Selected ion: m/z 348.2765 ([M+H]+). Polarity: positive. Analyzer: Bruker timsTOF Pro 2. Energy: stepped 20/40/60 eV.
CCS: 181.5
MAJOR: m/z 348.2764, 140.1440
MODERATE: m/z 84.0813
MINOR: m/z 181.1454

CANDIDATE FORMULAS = C19H33N5O (+2.1 ppm), C17H38N3O2P (-2.7 ppm), C19H41NS2 (+3.4 ppm), C16H37N5OS (-7.7 ppm), C19H38FNOS (+9.8 ppm); 8 CHNOPSFCl formulas within 10 ppm
FORMULA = C19H33N5O
PRECURSOR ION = C19H34N5O+
FRAGMENTS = 140.1440 C9H18N+; 84.0813 C5H10N+
DIAGNOSTIC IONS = 84.0813 = tetrahydropyridinium (piperidine type)
SMILES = CCn1cnnc1C1CCN(C(=O)C2CCCCN2CC(C)C)CC1
